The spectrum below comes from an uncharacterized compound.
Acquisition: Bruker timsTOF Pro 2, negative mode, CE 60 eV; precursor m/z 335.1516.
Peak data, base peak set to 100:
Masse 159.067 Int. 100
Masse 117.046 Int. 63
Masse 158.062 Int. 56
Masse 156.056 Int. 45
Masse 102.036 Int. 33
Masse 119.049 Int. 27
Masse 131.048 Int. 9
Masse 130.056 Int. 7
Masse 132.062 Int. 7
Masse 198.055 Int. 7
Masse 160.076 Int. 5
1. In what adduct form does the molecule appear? [M-H]-
2. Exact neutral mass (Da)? 336.1586
3. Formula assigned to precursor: C19H19N4O2-
4. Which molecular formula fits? C19H20N4O2
5. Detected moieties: amide, methoxy, benzene ring
6. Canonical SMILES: COc1cccc(CCC(=O)Nc2ccccc2-c2nncn2C)c1
7. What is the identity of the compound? 3-(3-methoxyphenyl)-N-[2-(4-methyl-4H-1,2,4-triazol-3-yl)phenyl]propanamide
